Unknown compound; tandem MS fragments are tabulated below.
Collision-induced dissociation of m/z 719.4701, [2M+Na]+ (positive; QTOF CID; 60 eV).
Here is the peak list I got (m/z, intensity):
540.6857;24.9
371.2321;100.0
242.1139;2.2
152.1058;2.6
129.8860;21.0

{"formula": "C20H32N2O3", "smiles": "COC1CCN(C(=O)NCCOc2ccc(C(C)(C)C)cc2)C(C)C1"}
